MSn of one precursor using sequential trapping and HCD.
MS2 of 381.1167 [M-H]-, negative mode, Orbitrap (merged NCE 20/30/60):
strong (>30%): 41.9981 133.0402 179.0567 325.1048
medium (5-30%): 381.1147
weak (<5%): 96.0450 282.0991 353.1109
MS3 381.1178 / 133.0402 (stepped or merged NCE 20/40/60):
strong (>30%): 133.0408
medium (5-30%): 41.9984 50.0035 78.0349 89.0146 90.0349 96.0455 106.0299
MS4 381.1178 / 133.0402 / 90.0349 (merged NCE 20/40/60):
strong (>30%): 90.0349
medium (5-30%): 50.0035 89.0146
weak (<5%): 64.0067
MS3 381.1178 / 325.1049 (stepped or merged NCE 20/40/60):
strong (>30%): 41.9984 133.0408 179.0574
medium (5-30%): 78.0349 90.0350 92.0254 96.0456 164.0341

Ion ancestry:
C15H13N10O3-, minus C8H8N8O2 gives C7H5N2O-, minus CHNO gives C6H4N-
formula	C15H14N10O3
smiles	Cn1ccnc1C1(CNC(=O)c2ccc(-c3nn[nH]n3)cn2)NC(=O)NC1=O
